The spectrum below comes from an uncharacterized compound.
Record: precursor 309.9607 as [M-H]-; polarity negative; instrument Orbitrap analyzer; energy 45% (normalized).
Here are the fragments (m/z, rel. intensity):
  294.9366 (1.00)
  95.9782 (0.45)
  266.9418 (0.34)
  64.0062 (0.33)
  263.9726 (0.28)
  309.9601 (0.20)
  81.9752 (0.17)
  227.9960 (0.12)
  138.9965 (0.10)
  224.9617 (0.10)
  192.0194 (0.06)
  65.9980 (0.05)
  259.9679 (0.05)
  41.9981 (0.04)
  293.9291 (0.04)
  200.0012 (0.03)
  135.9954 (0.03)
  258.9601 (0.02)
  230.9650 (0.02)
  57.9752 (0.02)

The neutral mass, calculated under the [M-H]- assumption, is 309.9607 + 1.0073 = 310.9680 Da.
Even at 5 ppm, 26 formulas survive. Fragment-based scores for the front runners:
C10H9Cl2FNO3P -0.4 ppm, 64%
C11H7ClN3O2PS -1.7 ppm, 100%
C12H7Cl2N3OS -2.3 ppm, 100%
C8H10NO6PS2 -2.4 ppm, 71%
C9H10ClNO5S2 -2.9 ppm, 71%
Tie-break: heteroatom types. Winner C12H7Cl2N3OS (-2.3 ppm, RDBE 10); runner-up C11H7ClN3O2PS needs more element kinds.
Can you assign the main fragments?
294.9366 C11H3Cl2N3OS-, loss of a methyl radical (CH3)
293.9291 C11H2Cl2N3OS-, loss of CH4
263.9726 C11H4Cl2N3O-, loss of CH2S
259.9679 C11H3ClN3OS-, loss of CH3Cl
227.9960 C11H3ClN3O-, loss of CH3ClS
200.0012 C10H3ClN3-, loss of C2H3ClOS
192.0194 C11H2N3O-, loss of CH4Cl2S
138.9965 C5H3N2OS-, loss of C7H3Cl2N
41.9981 CNO-, loss of C11H6Cl2N2S; cyanate
Match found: C12H7Cl2N3OS / CSc1nc(-c2ccc(Cl)cc2Cl)[nH]c(=O)c1C#N
